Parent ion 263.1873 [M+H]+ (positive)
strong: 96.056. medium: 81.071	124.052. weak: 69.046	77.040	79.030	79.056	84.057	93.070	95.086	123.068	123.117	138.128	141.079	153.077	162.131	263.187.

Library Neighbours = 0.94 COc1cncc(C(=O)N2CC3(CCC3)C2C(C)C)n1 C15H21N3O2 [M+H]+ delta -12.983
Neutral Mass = 262.1794
Candidate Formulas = C14H22N4O (+2.5 ppm), C14H30S2 (+4.3 ppm), C7H19FN10 (+8.4 ppm); 7 CHNOPSFCl formulas within 10 ppm
Formula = C14H22N4O
Groups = amide, pyrrolidine, pyrazole
Smiles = Nc1ccnn1CC(=O)N1CCCC1C1CCCC1
Instrument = Bruker timsTOF Pro 2
Collision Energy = 40 eV
Ccs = 165.5
